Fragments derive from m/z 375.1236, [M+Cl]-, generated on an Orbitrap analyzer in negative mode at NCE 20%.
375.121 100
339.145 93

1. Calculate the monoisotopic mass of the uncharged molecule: 340.1535
2. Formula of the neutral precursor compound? C18H20N4O3
3. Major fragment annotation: 339.145 C18H19N4O3-
4. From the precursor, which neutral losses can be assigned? ClH (hydrogen chloride) to 339.145
5. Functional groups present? amide, alcohol, benzene ring, pyrazole
6. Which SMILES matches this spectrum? C(NC(=O)Cc1c(C)noc1C)C(O)c1ccc(-n2cccn2)cc1
